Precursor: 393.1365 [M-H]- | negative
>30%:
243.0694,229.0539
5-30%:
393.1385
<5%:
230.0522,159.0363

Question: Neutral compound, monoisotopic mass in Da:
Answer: 394.1441
Question: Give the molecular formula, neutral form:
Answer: C21H19FN4O3
Question: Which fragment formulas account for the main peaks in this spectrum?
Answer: 243.0694 C12H8FN4O-, 229.0539 C11H6FN4O-
Question: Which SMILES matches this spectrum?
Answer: O=c1c2cnn(-c3ccc(F)cc3)c2ncn1CC(O)COCc1ccccc1
Question: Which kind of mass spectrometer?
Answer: Bruker timsTOF Pro 2
Question: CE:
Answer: 20 eV
Question: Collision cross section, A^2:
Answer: 190.0
